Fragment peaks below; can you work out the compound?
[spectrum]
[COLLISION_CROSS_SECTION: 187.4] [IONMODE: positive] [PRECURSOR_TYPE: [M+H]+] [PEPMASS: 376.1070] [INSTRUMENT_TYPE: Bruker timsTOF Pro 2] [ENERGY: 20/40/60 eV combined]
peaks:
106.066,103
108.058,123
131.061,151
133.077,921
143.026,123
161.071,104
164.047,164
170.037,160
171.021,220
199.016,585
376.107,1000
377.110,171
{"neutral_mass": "375.0986", "formula": "C18H18ClN3O4", "groups": "carboxylic acid, amide, methoxy, benzene ring, pyrimidine, aryl chloride", "smiles": "COc1ccc(C(NC(=O)C2CCc3ncncc3C2)C(=O)O)cc1Cl"}
